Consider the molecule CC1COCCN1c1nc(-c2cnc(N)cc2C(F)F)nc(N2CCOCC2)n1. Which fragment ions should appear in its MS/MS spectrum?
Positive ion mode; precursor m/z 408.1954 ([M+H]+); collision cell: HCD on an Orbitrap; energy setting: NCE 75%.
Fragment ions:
strong (>30%): 69.044 113.071 148.050 [C7H6N3O+] 170.053 171.036 190.052 192.068 198.077 [C10H8N5+]
